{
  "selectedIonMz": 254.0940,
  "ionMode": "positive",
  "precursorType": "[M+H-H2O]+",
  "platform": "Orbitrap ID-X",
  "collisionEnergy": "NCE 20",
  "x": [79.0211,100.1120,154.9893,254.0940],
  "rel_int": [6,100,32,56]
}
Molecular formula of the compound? C13H18ClNO3. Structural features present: amide, phenol, alcohol, benzene ring, aryl chloride. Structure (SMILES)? CCN(CC(C)(C)O)C(=O)c1cc(Cl)ccc1O.
